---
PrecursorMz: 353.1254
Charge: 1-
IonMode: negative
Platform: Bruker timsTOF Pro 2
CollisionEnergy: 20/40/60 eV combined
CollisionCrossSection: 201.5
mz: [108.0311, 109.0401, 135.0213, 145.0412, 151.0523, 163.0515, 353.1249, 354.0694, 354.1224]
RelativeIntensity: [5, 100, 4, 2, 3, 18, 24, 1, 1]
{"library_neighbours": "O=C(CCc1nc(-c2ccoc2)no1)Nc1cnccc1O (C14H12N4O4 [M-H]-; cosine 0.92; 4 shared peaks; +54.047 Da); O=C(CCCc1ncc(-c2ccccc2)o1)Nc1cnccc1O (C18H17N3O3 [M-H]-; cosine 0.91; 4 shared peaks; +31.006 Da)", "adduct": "[M-H]-", "candidate_formulas": "C18H18N4O4 (-0.4 ppm), C18H21ClF2N2O (+4.6 ppm), C9H17F3N10S (+4.6 ppm), C16H23FN4S2 (-6.0 ppm), C13H24F2N4OS2 (-9.3 ppm); 77 CHNOPSFCl formulas within 10 ppm", "formula": "C18H18N4O4", "smiles": "COc1ccc(-c2noc(CCCC(=O)Nc3ccncc3O)n2)cc1", "name": "N-(3-hydroxypyridin-4-yl)-4-[3-(4-methoxyphenyl)-1,2,4-oxadiazol-5-yl]butanamide"}
